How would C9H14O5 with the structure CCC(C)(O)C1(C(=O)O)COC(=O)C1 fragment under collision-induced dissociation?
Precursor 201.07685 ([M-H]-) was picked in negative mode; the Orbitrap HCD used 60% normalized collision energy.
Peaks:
High (> 30 %)	59.01349, 41.00294
Mid (5–30 %)	127.07611, 111.04486, 101.06053, 99.08123, 85.06556, 83.04991, 71.04988, 60.99275
Low (≤ 5 %)	109.06551, 95.04997, 44.99784, 43.01859
